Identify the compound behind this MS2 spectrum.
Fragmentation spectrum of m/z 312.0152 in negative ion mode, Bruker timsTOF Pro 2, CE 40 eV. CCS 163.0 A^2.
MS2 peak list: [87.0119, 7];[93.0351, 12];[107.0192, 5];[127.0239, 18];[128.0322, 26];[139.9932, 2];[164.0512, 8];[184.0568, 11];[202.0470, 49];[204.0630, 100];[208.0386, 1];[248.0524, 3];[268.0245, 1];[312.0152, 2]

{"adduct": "[M-H]-", "formula": "C13H9F2NO4S", "smiles": "O=C(O)c1ccc(S(=O)(=O)Nc2ccc(F)c(F)c2)cc1"}
